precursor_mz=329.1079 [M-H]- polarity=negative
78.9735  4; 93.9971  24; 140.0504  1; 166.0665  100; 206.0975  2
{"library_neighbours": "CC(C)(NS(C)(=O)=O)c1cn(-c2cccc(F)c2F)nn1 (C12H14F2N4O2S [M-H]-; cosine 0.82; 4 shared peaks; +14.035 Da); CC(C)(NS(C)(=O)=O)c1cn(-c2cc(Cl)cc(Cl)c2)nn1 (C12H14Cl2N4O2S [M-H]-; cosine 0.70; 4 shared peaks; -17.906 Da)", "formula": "C16H18N4O2S", "fragments": "93.9971 CH4NO2S-, 78.9735 HNO2S-", "name": "N-{2-[1-(naphthalen-1-yl)-1H-1,2,3-triazol-4-yl]propan-2-yl}methanesulfonamide", "smiles": "CC(C)(NS(C)(=O)=O)c1cn(-c2cccc3ccccc23)nn1", "instrument": "Bruker timsTOF Pro 2", "collision_energy": "40 eV", "ccs": "180.5"}
